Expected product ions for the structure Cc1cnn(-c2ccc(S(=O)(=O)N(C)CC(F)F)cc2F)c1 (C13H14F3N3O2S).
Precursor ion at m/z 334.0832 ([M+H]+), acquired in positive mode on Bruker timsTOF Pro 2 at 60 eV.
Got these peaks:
strong (>30%): 148.0562 155.0609 175.0670 176.0750
medium (5-30%): 94.0217 102.0466 108.0372 121.0324 128.0510 129.0574 135.0484 161.0514
CCS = 173.4
